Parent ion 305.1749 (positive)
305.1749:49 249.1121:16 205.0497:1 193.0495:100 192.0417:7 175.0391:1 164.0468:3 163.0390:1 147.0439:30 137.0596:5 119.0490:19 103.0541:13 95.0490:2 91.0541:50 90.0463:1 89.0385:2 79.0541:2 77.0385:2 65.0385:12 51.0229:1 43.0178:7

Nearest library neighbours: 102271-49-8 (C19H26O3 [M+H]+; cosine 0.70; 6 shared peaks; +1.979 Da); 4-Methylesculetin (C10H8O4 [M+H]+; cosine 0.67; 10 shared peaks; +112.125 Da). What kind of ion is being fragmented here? [M+H]+. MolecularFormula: C18H24O4. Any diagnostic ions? 77.0385 = phenyl. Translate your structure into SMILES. CCCCOc1ccc2c(C)cc(=O)oc2c1OCCCC. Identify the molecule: 7,8-dibutoxy-4-methyl-2H-chromen-2-one. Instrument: Orbitrap ID-X, MSn scans merged into one pseudo-MS2. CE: merged NCE 20/40/45/60.
